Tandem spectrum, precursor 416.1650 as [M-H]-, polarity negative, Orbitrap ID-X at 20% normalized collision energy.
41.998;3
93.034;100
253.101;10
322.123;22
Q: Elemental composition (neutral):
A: C21H27N3O4S
Q: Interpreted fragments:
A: 322.123 C15H20N3O3S-, 253.101 C12H17N2O2S-, 93.034 C6H5O-
Q: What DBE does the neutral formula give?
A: 10
Q: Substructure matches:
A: sulfonamide; urea; benzene ring
Q: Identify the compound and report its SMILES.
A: CCCS(=O)(=O)N1CCc2ccc(NC(=O)NCCOc3ccccc3)cc2C1
